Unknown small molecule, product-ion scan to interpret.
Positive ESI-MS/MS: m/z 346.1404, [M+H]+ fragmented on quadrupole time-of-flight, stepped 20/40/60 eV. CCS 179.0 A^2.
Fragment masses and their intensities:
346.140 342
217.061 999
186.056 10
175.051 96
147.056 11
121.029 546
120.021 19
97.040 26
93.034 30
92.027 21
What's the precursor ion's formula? C17H20N3O5+. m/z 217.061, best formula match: C11H9N2O3+. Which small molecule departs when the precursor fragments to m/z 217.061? C6H11NO2. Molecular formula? C17H19N3O5. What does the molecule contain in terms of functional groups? carboxylic acid; amide; benzene ring; piperidine. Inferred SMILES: Cc1nc(COc2ccccc2C(=O)N2CCC(C(=O)O)CC2)no1. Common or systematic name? 1-{2-[(5-methyl-1,2,4-oxadiazol-3-yl)methoxy]benzoyl}piperidine-4-carboxylic acid.
